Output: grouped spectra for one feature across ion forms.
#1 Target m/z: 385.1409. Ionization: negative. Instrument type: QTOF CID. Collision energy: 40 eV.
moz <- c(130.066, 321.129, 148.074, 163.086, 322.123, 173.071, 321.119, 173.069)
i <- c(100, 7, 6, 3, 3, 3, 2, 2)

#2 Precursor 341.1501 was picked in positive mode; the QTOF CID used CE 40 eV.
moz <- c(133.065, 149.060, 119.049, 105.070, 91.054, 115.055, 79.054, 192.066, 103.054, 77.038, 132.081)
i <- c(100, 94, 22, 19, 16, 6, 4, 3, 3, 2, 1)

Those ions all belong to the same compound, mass 340.1427 from 385.1409 as [M+HCOO]-; 340.1428 from 341.1501 as [M+H]+.
1. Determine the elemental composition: C19H20N2O4
2. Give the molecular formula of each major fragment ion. from the [M+H]+ precursor, 149.060 C9H9O2+, 133.065 C9H9O+, 119.049 C8H7O+, 105.070 C8H9+, 91.054 C7H7+
3. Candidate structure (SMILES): O=C(NCCc1ccc2c(c1)OCO2)NC1c2ccccc2CC1O
